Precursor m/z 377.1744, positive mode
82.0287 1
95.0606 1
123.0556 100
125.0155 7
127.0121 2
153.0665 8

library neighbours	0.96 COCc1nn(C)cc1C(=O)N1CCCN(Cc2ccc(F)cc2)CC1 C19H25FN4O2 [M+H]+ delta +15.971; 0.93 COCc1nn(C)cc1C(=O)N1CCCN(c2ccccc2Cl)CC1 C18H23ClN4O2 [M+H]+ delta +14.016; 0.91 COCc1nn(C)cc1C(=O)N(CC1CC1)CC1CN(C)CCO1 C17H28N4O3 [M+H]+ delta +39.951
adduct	[M+H]+
formula	C19H25ClN4O2
fragments	153.0665 C7H9N2O2+; 125.0155 C7H6Cl+; 123.0556 C6H7N2O+
smiles	COCc1nn(C)cc1C(=O)N1CCCN(Cc2ccc(Cl)cc2)CC1
instrument	Bruker timsTOF Pro 2
collision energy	60 eV
ccs	186.1
